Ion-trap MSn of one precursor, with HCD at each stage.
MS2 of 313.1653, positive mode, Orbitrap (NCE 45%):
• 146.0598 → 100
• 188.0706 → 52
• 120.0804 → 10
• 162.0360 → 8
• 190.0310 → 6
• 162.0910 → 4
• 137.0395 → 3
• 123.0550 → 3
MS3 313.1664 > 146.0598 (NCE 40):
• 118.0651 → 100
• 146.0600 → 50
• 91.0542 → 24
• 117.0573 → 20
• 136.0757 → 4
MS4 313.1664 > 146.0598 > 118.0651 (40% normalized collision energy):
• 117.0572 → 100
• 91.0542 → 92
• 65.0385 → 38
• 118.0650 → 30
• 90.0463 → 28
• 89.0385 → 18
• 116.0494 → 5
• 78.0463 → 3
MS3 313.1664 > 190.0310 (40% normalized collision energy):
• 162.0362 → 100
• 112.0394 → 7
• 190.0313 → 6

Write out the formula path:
C17H21N4O2+ -(C8H13N3O)-> C9H8NO+ -(CO)-> C8H8N+
1. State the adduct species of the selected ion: [M+H]+
2. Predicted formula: C17H20N4O2
3. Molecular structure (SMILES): CCc1nn(C)cc1NC(=O)c1ccc2c(c1)CCN2C(C)=O
